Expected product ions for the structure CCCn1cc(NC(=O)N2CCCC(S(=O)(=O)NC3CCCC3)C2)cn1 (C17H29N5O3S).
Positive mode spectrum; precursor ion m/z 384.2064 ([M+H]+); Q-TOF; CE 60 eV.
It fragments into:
mz,intensity,formula
110.0353,999,C4H4N3O+
84.0813,411,C5H10N+
152.0823,278,C7H10N3O+
82.0405,50,C3H4N3+
82.0657,23,C5H8N+
